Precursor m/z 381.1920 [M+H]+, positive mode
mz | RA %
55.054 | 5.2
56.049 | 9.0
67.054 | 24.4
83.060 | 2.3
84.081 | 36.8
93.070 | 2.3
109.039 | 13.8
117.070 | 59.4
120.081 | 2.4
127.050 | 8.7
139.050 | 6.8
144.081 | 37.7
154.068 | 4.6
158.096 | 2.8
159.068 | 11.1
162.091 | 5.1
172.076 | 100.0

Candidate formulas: C21H24N4O3 (-0.3 ppm), C9H24F4N10S (+1.3 ppm), C16H25ClN8O (+1.9 ppm), C14H24N10OS (-2.1 ppm); 34 CHNOPSFCl formulas within 5 ppm. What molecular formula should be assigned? C21H24N4O3. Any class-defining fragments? 84.081 = tetrahydropyridinium (piperidine type). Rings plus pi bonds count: 12. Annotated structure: n1cc(C(=O)O)c(C)n1C1CCN(C(=O)c2cc3c(C)cc(C)cc3[nH]2)CC1. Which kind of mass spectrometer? Orbitrap ID-X. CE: NCE 60%.
